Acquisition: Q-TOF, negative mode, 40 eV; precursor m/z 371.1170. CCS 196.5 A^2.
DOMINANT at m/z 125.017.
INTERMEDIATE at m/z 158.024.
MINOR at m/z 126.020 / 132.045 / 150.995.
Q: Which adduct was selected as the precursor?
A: [M-H]-
Q: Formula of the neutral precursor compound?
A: C20H21ClN2O3
Q: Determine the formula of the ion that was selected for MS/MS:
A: C20H20ClN2O3-
Q: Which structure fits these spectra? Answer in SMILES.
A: O=C(Cc1ccccc1Cl)Nc1ccc(CC(=O)N2CCOCC2)cc1
